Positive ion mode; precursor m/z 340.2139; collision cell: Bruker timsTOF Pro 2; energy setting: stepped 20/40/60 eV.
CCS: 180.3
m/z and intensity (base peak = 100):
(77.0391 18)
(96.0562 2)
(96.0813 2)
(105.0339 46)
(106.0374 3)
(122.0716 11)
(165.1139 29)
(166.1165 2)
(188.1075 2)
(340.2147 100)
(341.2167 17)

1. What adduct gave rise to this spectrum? [M+H]+
2. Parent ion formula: C19H26N5O+
3. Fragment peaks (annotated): 165.1139 C8H13N4+; 122.0716 C6H8N3+; 105.0339 C7H5O+; 77.0391 C6H5+
4. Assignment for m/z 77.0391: C6H5+
5. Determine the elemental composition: C19H25N5O
6. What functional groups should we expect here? amide, tertiary amine, benzene ring, piperidine, pyrrolidine
7. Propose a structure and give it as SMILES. O=C(c1ccccc1)N1CCC(CN2CCCC(c3nnc[nH]3)C2)C1
